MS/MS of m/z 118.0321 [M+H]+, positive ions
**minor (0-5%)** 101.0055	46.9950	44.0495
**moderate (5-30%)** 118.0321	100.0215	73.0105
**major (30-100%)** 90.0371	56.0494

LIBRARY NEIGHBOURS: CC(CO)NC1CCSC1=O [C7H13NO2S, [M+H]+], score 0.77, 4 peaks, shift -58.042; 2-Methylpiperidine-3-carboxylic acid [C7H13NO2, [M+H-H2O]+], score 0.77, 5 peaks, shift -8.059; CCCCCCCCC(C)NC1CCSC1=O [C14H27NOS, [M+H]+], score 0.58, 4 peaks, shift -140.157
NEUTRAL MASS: 117.0248
FORMULA: C4H7NOS
PRECURSOR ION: C4H8NOS+
CLASS: Amino acids, peptides, and analogues
SMILES: NC1CCSC1=O
NAME: Homocysteine thiolactone
INSTRUMENT: Orbitrap ID-X
COLLISION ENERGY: 20% (normalized)
